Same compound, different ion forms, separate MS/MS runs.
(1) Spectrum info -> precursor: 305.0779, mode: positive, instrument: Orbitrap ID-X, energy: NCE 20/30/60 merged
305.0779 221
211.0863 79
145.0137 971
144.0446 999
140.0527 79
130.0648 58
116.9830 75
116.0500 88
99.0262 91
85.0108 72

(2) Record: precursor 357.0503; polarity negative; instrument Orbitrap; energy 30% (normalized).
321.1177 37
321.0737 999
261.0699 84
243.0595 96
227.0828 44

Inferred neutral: 322.0812 from 305.0779 as [M+H-H2O]+; 322.0809 from 357.0503 as [M+Cl]-
Provide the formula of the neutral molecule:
C15H18N2O2S2
Major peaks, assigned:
from the [M+H-H2O]+ precursor, 211.0863 C13H11N2O+; 145.0137 C6H9S2+; 144.0446 C9H6NO+; 116.0500 C8H6N+; 99.0262 C5H7S+
Structure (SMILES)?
C(=O)(NCC1(O)CSCCSC1)c1cc2ccccc2[nH]1
Q: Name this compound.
N-[(6-hydroxy-1,4-dithiepan-6-yl)methyl]-1H-indole-2-carboxamide
